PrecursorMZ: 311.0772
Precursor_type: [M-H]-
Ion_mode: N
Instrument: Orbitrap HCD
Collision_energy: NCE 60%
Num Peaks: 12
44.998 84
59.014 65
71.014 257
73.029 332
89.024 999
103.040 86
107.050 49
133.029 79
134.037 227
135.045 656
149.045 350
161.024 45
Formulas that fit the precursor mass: C14H16O8 (-0.1 ppm), C10H12F4N4O3 (-0.2 ppm), C15H15ClF2N2O (+1.2 ppm), C15H20O3S2 (-2.9 ppm), C11H8N10O2 (+4.2 ppm); 30 CHNOPSFCl formulas within 5 ppm. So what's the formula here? C14H16O8. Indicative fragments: 59.014 = acetate or sugar cross-ring ion. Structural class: Hydroxycinnamic acids and derivatives. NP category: Shikimates and Phenylpropanoids / Phenylpropanoids (C6-C3). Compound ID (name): (2S,3S)-2-[(E)-3-(3,4-dihydroxyphenyl)prop-2-enoyl]oxy-3,4-dihydroxy-2-methylbutanoic acid. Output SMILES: CC(OC(=O)C=Cc1ccc(O)c(O)c1)(C(=O)O)C(O)CO. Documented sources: Bidens pilosa.
